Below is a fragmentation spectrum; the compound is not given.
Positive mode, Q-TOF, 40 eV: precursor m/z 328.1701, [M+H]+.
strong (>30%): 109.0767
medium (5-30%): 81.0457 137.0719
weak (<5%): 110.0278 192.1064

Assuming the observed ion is [M+H]+, M is 328.1701 - 1.0073 = 327.1628 Da.
Of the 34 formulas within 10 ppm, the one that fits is C15H25N3O3S (+3.5 ppm, RDBE 5).
Subformula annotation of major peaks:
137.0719 C7H9N2O+, loss of C8H17NO2S
109.0767 C6H9N2+, loss of C9H17NO3S
81.0457 C4H5N2+, loss of C11H21NO3S
Fragment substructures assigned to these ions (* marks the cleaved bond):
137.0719 *C(=O)Cc1ccn(CC)n1
109.0767 *Cc1ccn(CC)n1
The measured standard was 3-tert-butyl-4-[2-(1-ethyl-1H-pyrazol-3-yl)acetyl]-1lambda6-thiomorpholine-1,1-dione (C15H25N3O3S), SMILES CCn1ccc(CC(=O)N2CCS(=O)(=O)CC2C(C)(C)C)n1.
